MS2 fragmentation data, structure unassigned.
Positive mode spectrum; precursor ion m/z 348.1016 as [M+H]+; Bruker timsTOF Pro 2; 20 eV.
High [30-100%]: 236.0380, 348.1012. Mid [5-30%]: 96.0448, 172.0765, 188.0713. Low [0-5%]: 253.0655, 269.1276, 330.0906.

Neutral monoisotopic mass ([M+H]+): 348.1016 - 1.0073 = 347.0943 Da
A 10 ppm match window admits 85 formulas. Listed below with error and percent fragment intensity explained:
C16H17N3O4S +1.0 ppm, 100%
C15H15FN5O2P -1.2 ppm, 100%
C11H20F3N3O2S2 -1.7 ppm, 100%
C16H15ClFN5O -1.7 ppm, 100%
C13H18FN3O5S -2.3 ppm, 100%
Result: C16H17N3O4S (+1.0 ppm, RDBE 10). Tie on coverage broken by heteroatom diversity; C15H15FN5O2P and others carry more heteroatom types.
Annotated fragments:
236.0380 C11H10NO3S+, loss of C5H8N2O
172.0765 C11H10NO+, loss of C5H8N2O3S
96.0448 C5H6NO+, loss of C11H12N2O3S
Cleaved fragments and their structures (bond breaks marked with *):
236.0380 *S(=O)(=O)c1cc2c3c(c1)CC(=O)N3CCC2
172.0765 *c1cc2c3c(c1)CC(=O)N3CCC2
96.0448 *Cc1ncc(C)o1
Which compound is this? N-[(5-methyl-1,3-oxazol-2-yl)methyl]-2-oxo-1-azatricyclo[6.3.1.0,4,12]dodeca-4(12),5,7-triene-6-sulfonamide, C16H17N3O4S, SMILES Cc1cnc(CNS(=O)(=O)c2cc3c4c(c2)CC(=O)N4CCC3)o1.
